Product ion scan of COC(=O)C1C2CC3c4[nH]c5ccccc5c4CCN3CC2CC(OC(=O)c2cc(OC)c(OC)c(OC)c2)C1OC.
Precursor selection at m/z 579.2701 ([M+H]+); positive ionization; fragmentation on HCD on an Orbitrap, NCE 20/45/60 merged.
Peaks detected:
low abundance (<5%): m/z 158.0962 [C11H12N+] 170.0964 [C12H12N+]
less abundant (5-30%): m/z 139.0751 [C8H11O2+] 152.0466 [C8H8O3+] 167.0703 [C9H11O3+] 192.1019 [C11H14NO2+] 236.1292 [C13H18NO3+] 335.1758 [C21H23N2O2+] 367.2017 [C22H27N2O3+] 579.2703 [C32H39N2O8+]
abundant (>30%): m/z 144.0806 [C10H10N+] 195.0651 [C10H11O4+]
